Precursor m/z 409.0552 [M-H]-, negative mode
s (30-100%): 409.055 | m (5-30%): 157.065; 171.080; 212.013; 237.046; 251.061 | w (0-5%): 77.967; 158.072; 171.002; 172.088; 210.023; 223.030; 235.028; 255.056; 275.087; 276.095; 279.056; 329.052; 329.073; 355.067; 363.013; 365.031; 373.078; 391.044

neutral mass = 410.0616
formula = C17H16ClFN4O3S
fragments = 363.013 C15H9ClFN4O2S-, 251.061 C10H11N4O2S-, 172.088 C10H10N3-
groups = sulfonamide; benzene ring; morpholine; imidazole; aryl fluoride; aryl chloride
smiles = NS(=O)(=O)c1ccc2[nH]c(N3CCOC(c4ccc(F)cc4Cl)C3)nc2c1
name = 2-[2-(2-chloro-4-fluorophenyl)morpholin-4-yl]-1H-1,3-benzodiazole-5-sulfonamide
instrument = Bruker timsTOF Pro 2
collision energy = 20/40/60 eV combined
ccs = 197.3
